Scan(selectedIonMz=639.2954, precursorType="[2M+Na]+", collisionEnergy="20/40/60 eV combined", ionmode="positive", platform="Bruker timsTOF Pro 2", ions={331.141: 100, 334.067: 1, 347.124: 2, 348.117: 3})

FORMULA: C19H20N2O2
FRAGMENTS: 331.141 C19H20N2NaO2+
RDBE: 11
